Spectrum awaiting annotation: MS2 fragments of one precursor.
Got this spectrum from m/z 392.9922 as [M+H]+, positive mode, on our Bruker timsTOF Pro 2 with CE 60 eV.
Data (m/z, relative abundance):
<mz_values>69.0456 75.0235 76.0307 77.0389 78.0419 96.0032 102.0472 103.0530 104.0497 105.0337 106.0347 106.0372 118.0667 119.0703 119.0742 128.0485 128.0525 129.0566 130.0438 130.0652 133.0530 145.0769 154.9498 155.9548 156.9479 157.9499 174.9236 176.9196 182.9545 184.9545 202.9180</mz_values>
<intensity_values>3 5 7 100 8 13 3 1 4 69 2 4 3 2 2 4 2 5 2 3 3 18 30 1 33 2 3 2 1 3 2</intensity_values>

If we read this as [M+H]+, the neutral should be 392.9922 - 1.0073 = 391.9849 Da.
Allowing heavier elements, C16H13BrN2O3S fits at +4.8 ppm (RDBE 11).
Explaining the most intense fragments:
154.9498 C6H4Br+, loss of C10H10N2O3S
145.0769 C9H9N2+, loss of C7H5BrO3S
96.0032 C5H4S+, loss of C11H10BrN2O3
77.0389 C6H5+, loss of C10H9BrN2O3S; phenyl
76.0307 C6H4+, loss of C10H10BrN2O3S
These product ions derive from Cc1noc(-c2ccccc2)c1NS(=O)(=O)c1cccc(Br)c1, molecular formula C16H13BrN2O3S.
